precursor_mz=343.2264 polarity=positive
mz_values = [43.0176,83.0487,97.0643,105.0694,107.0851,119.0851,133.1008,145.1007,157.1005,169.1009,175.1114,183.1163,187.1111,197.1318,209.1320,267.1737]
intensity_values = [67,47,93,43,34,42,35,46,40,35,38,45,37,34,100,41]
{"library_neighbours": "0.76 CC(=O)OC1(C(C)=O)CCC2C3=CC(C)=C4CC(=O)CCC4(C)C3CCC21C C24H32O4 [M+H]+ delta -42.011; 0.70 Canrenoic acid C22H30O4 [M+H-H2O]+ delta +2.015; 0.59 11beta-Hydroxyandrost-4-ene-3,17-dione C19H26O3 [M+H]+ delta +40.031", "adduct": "[M+H]+", "neutral_mass": "342.2195", "formula": "C22H30O3", "fragments": "209.1320 C16H17+; 145.1007 C11H13+; 97.0643 C6H9O+; 83.0487 C5H7O+; 43.0176 C2H3O+", "smiles": "CC12CCC3C(C=C(C)C4=CC(=O)CCC43C)C1CCC2(O)C(C)=O", "name": "megestrol", "instrument": "Orbitrap ID-X", "collision_energy": "NCE 60"}
